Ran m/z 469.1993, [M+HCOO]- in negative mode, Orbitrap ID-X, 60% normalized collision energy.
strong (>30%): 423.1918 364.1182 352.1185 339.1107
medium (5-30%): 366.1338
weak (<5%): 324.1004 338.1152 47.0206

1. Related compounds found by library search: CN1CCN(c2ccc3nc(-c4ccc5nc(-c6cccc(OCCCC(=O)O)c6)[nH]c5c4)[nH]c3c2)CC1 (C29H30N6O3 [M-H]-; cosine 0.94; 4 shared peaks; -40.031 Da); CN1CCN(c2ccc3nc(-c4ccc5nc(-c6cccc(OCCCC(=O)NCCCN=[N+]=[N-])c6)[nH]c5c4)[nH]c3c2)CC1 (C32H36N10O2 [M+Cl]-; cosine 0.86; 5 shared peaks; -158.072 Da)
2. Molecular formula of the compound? C25H24N6O
3. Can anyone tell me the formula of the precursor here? C26H25N6O3-
4. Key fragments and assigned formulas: 423.1918 C25H23N6O-
5. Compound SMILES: CN1CCN(c2ccc3nc(-c4ccc5nc(-c6cccc(O)c6)[nH]c5c4)[nH]c3c2)CC1
6. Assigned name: meta-Hoechst
